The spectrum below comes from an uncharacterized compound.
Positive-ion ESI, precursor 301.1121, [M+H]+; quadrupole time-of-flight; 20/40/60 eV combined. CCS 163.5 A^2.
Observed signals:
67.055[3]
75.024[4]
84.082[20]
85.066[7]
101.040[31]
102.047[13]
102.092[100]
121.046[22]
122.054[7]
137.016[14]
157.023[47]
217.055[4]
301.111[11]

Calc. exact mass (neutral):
300.1041
Assign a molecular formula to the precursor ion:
C14H19ClFN2O2+
Which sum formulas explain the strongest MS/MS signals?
217.055 C9H11ClFN2O+, 157.023 C8H7ClF+, 122.054 C8H7F+, 121.046 C8H6F+, 102.092 C5H12NO+, 85.066 C5H9O+, 84.082 C5H10N+
Annotation, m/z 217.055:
C9H11ClFN2O+
What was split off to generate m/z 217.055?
C5H8O
Give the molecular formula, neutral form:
C14H18ClFN2O2
Index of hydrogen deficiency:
6
Predicted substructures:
alcohol; urea; benzene ring; aryl fluoride; aryl chloride
Structure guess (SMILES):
CC(NC(=O)NC1(CO)CCC1)c1ccc(F)cc1Cl
